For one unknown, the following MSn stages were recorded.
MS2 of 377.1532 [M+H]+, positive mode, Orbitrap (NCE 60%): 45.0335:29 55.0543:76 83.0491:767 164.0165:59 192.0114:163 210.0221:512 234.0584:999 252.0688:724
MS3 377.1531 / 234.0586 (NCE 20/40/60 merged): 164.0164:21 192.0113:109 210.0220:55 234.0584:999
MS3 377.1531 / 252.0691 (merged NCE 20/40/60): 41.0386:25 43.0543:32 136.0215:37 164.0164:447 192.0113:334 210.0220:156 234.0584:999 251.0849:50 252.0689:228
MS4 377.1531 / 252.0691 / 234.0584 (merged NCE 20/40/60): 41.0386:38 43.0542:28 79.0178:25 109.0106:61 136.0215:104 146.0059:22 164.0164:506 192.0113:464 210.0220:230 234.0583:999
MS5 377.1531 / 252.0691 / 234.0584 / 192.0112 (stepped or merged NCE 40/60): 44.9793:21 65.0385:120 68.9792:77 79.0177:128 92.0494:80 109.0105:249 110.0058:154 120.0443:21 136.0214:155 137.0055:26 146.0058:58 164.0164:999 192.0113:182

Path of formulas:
C19H25N2O4S+, minus C7H13NO2 gives C12H12NO2S+
1. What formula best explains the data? C19H24N2O4S
2. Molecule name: 3-{1,4-DIOXA-8-AZASPIRO[4.5]DECANE-8-CARBONYL}-2-METHYL-5-PROPYL-4H,5H-THIENO[3,2-C]PYRIDIN-4-ONE
3. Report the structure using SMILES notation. CCCn1ccc2sc(C)c(C(=O)N3CCC4(CC3)OCCO4)c2c1=O
